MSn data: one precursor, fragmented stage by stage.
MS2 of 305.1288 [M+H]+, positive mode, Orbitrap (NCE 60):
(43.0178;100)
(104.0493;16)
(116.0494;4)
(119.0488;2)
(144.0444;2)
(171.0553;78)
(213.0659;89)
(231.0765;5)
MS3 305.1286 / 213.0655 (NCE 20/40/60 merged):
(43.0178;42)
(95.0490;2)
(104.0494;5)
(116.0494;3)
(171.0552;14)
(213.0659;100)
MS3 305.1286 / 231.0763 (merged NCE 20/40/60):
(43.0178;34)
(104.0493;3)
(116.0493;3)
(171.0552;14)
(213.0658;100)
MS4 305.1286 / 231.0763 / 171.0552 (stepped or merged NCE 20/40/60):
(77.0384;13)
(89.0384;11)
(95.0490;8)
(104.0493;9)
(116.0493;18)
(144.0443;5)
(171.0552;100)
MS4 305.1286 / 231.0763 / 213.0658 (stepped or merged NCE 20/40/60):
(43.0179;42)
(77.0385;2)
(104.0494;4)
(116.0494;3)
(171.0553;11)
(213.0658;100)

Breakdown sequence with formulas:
C19H17N2O2+, minus C7H8 gives C12H9N2O2+
Which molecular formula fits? C19H16N2O2. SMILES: CC(=O)c1nn(-c2ccccc2)cc1C(=O)c1ccc(C)cc1.
